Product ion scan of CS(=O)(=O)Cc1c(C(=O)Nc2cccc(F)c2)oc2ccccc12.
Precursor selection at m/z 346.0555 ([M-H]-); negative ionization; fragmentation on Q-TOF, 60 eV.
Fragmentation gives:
63.9627 100
78.9870 135
117.0348 165
119.0501 141
130.0427 999
143.0502 139
145.0664 908
